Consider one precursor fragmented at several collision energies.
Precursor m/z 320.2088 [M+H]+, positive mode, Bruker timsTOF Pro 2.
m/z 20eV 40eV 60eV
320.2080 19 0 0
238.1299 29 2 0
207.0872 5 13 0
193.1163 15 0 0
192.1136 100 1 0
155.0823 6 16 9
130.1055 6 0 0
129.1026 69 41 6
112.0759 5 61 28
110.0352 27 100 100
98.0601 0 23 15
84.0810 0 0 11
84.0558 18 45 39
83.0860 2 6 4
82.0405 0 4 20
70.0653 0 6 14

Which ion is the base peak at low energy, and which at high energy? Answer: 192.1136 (C10H14N3O+) and 110.0352 (C4H4N3O+), respectively.
1. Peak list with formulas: 238.1299 C10H16N5O2+; 207.0872 C9H11N4O2+; 192.1136 C10H14N3O+; 155.0823 C7H11N2O2+; 129.1026 C6H13N2O+; 112.0759 C6H10NO+; 110.0352 C4H4N3O+; 98.0601 C5H8NO+
2. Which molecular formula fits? C16H25N5O2
3. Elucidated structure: CN1CC(NC(=O)Nc2ccnn2C2CCCCC2)CCC1=O
4. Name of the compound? 3-(1-cyclohexyl-1H-pyrazol-5-yl)-1-(1-methyl-6-oxopiperidin-3-yl)urea
